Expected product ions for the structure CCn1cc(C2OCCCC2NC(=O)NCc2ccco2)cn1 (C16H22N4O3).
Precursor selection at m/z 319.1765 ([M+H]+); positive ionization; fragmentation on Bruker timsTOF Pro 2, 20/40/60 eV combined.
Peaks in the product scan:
109.077	20
123.093	6
151.087	8
179.119	100
196.145	7
CCS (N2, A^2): 168.4
